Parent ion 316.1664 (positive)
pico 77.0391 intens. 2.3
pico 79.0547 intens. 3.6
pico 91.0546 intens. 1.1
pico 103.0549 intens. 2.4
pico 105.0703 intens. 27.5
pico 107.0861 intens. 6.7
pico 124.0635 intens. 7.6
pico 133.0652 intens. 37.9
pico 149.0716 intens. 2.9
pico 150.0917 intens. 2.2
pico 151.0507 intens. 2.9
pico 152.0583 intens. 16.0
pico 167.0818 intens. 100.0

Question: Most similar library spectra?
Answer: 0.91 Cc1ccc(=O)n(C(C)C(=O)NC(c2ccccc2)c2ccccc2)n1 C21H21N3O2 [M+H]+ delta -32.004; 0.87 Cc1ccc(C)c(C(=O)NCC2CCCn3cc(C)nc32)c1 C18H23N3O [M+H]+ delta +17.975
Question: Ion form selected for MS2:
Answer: [M+H]+
Question: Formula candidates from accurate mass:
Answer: C17H21N3O3 (+2.6 ppm), C11H23F2N3O5 (-4.6 ppm), C13H27ClFNO4 (-6.8 ppm); 33 CHNOPSFCl formulas within 10 ppm
Question: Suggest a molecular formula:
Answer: C17H21N3O3
Question: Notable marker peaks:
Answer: 77.0391 = phenyl
Question: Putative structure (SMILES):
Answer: Cc1cc(C)cc(C(=O)NC(C)(C)c2ncc(OC)c(=O)[nH]2)c1
Question: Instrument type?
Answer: Bruker timsTOF Pro 2
Question: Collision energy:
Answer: 40 eV
Question: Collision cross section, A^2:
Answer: 183.3
